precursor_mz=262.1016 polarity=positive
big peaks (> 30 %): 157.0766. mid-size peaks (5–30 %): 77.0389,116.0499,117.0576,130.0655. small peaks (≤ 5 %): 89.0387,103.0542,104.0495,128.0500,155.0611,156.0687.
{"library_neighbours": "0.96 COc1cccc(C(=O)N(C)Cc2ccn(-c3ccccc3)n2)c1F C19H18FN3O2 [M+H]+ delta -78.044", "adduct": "[M+H]+", "formula": "C13H15N3OS", "fragments": "157.0766 C10H9N2+, 156.0687 C10H8N2+, 77.0389 C6H5+", "diagnostic_ions": "77.0389 = phenyl", "groups": "amide, thioether, benzene ring, pyrazole", "smiles": "CC(SCc1ccn(-c2ccccc2)n1)C(N)=O", "instrument": "Bruker timsTOF Pro 2", "collision_energy": "40 eV", "ccs": "156.3"}
